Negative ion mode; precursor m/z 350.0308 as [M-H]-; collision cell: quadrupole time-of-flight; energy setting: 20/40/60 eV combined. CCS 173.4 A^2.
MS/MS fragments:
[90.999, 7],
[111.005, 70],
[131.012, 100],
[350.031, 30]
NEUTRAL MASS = 351.0386
CANDIDATE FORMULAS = C11H14F5NO2S2 (-1.5 ppm), C16H9ClF3N3O (-1.6 ppm), C12H10FN7OS2 (+2.4 ppm), C12H18NO5PS2 (+4.8 ppm); 115 CHNOPSFCl formulas within 10 ppm
FORMULA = C16H9ClF3N3O
SMILES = n1ccc(NC(=O)c2c(F)cc(F)cc2F)n1-c1ccc(Cl)cc1
